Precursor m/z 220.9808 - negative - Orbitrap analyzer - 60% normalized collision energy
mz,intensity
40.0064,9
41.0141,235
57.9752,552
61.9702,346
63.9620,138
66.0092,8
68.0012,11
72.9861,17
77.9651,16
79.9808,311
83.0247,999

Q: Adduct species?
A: [M-H]-
Q: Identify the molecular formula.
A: C4H6N4O3S2
Q: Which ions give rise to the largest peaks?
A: 79.9808 H2NO2S-; 63.9620 O2S-; 61.9702 NOS-
Q: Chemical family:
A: Organoheterocyclic compounds > Azoles > Thiadiazoles
Q: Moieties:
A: amide, sulfonamide
Q: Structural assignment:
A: CC(=O)Nc1nnc(S(N)(=O)=O)s1
Q: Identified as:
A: acetazolamide
